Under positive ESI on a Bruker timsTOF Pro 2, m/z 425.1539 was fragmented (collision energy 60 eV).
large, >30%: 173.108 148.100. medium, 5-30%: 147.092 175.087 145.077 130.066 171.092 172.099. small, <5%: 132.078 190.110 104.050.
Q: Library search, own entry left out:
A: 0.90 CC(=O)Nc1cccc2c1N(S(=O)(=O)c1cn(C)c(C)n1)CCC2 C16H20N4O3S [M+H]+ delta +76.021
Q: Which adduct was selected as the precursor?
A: [M+H]+
Q: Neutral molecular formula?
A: C23H24N2O4S
Q: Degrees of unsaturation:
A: 13
Q: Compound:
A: N-{1-[(4-ethoxynaphthalen-1-yl)sulfonyl]-1,2,3,4-tetrahydroquinolin-8-yl}acetamide
Q: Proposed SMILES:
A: c1cccc2c(OCC)ccc(S(=O)(=O)N3CCCc4cccc(NC(C)=O)c43)c12
